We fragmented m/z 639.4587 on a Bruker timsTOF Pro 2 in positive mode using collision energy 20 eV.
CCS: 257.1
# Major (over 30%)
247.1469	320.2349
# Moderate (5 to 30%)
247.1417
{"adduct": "[2M+H]+", "neutral_mass": "319.2260", "formula": "C18H29N3O2"}
